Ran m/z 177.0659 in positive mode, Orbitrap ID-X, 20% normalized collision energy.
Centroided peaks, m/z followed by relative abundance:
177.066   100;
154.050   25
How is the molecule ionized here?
[M+H]+
Formulas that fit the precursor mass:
C9H8N2O2 (+0.3 ppm)
Chemical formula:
C9H8N2O2
Which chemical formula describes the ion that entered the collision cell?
C9H9N2O2+
